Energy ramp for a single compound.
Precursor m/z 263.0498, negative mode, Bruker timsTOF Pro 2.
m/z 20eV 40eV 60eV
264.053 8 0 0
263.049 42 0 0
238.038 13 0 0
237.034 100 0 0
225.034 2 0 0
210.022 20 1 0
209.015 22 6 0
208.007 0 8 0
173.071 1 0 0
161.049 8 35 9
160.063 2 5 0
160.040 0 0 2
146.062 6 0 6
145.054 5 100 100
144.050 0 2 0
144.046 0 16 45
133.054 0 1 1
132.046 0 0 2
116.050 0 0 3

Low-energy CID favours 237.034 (C10H9N2O3S-), whereas high-energy CID favours 145.054 (C9H7NO-).
{"adduct": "[M-H]-", "fragments": "237.034 C10H9N2O3S-; 210.022 C9H8NO3S-; 209.015 C9H7NO3S-; 145.054 C9H7NO-; 144.046 C9H6NO-", "formula": "C12H12N2O3S", "smiles": "C#CCNS(=O)(=O)c1ccc2c(c1)CCC(=O)N2", "name": "2-oxo-N-(prop-2-yn-1-yl)-1,2,3,4-tetrahydroquinoline-6-sulfonamide"}
